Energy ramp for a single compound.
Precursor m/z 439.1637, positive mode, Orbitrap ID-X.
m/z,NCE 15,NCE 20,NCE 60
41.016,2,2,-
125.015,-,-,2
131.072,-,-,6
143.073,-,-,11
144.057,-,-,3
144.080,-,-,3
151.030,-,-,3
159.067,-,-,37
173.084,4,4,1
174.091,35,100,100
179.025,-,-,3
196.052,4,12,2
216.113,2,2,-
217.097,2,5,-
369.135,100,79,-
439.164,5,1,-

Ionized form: [M+H]+
Proposed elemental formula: C22H23ClN6O2
Into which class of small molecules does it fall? Indoles
Proposed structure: COc1ccc2[nH]cc(CCNC(=O)CC(Cn3cnnn3)c3ccc(Cl)cc3)c2c1
